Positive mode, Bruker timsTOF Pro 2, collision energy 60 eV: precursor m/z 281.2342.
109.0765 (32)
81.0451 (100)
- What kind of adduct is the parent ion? [M+H]+
- Possible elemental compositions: C12H29FN4O2 (-1.9 ppm), C15H28N4O (+2.2 ppm), C8H25FN10 (+7.7 ppm)
- Composition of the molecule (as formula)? C15H28N4O
- Peak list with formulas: 109.0765 C6H9N2+, 81.0451 C4H5N2+
- Structure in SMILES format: CCn1cc(CN2CCN(CC(C)(C)O)C(C)C2)cn1
